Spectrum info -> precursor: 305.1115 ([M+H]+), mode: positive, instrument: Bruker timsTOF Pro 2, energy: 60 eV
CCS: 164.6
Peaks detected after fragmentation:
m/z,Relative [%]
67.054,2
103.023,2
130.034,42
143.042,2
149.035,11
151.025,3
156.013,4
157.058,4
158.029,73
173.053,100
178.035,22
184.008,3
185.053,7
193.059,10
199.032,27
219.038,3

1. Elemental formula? C13H15F3N2O3
2. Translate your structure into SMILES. COc1cc(C(F)(F)F)ncc1NC(=O)C1CCCOC1
